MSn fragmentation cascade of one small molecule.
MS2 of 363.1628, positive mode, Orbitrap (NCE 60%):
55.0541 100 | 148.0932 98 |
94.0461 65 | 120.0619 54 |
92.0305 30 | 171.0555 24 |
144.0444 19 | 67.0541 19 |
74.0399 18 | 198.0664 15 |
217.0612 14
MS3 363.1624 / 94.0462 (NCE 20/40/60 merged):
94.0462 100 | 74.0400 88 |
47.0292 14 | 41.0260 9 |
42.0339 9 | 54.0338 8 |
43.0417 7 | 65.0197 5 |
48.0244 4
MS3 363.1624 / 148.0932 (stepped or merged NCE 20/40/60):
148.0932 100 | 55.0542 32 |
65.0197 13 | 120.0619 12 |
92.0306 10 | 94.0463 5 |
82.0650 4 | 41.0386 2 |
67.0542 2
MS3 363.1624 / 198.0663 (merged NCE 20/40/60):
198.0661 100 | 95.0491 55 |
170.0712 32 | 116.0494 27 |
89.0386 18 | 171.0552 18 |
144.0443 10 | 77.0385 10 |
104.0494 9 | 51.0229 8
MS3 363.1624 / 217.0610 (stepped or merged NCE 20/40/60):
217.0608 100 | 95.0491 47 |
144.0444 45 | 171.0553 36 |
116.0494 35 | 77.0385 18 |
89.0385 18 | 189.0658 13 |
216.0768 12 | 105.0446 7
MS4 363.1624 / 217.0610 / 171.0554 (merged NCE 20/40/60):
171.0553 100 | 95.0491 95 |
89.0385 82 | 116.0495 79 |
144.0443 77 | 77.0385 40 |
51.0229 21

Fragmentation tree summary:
C18H21F2N4O2+, minus C15H15N3O2 gives C3H6F2N+
C18H21F2N4O2+, minus C11H9N3O2 gives C7H12F2N+
C18H21F2N4O2+, minus C7H13F2NO gives C11H8N3O+
1. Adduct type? [M+H]+
2. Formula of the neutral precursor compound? C18H20F2N4O2
3. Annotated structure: O=C(NC1CCN(CC(F)F)CC1)c1cnc(Oc2ccccc2)cn1
